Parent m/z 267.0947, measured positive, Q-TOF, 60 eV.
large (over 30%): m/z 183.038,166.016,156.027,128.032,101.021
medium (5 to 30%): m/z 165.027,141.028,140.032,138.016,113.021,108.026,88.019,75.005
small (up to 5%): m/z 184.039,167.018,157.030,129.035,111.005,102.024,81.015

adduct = [M+H]+
formula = C13H12F2N2O2
fragments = 183.038 C8H5F2N2O+, 165.027 C8H3F2N2+
rdbe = 8
smiles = O=c1c2cc(F)c(F)cc2ncn1CC1(O)CCC1
